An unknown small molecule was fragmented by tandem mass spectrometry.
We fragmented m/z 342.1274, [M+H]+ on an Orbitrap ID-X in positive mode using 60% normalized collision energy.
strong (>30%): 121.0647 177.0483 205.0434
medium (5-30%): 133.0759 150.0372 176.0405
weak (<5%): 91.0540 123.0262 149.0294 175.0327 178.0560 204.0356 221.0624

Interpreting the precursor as [M+H]+ gives M = 342.1274 - 1.0073, i.e. 341.1201 Da.
Formula: C18H19N3O2S, +1.0 ppm, RDBE 11 (one of 31 candidates at 5 ppm).
Annotated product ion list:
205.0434 C10H9N2OS+, loss of C8H11NO
178.0560 C9H10N2S+, loss of C9H10NO2
177.0483 C9H9N2S+, loss of C9H11NO2
176.0405 C9H8N2S+, loss of C9H12NO2
121.0647 C8H9O+, loss of C10H11N3OS; methoxybenzyl
Substructure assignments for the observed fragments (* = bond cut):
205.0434 *C(=O)c1sc2nc(C)cc(C)c2c1N
178.0560 *c1sc2nc(C)cc(C)c2c1N
177.0483 *c1sc2nc(C)cc(C)c2c1N
176.0405 *c1sc2nc(C)cc(C)c2c1N
What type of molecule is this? Organoheterocyclic compounds > Thienopyridines
Output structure COc1ccc(CNC(=O)c2sc3nc(C)cc(C)c3c2N)cc1, formula C18H19N3O2S.
